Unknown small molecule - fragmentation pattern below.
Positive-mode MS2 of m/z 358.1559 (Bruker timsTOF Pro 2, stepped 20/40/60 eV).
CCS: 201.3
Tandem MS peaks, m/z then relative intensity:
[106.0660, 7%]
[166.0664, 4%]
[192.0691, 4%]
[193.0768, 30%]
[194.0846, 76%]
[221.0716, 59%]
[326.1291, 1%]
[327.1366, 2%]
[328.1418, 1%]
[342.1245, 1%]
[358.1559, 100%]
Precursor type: [M+H]+. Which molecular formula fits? C22H19N3O2. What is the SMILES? COCc1ccc(NC(=O)c2ccc(-n3cnc4ccccc43)cc2)cc1.
